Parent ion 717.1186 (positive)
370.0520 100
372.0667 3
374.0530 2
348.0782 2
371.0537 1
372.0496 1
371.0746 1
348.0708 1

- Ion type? [2M+Na]+
- Molecular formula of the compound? C14H15F2NO5S
- Instrument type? Bruker timsTOF Pro 2
- Which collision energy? 20/40 eV combined
- CCS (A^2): 243.4
